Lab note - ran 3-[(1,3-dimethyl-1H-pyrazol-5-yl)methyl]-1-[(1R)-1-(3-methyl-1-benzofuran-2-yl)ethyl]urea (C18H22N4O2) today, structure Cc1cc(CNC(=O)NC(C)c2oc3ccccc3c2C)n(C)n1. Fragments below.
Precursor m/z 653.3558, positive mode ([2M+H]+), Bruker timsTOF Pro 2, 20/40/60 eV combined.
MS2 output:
327.1819 999 C18H23N4O2+
159.0811 337 C11H11O+
152.0821 140 C7H10N3O+
109.0762 41 C6H9N2+
CCS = 232.9
